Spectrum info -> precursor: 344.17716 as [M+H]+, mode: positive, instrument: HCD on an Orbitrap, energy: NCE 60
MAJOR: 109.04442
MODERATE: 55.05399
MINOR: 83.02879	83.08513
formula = C19H22FN3O2
fragments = 109.04442 C7H6F+, 55.05399 C4H7+
diagnostic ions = 109.04442 = fluorobenzyl
smiles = Cn1nc(C(=O)N(Cc2ccccc2F)C2CCCCC2)ccc1=O
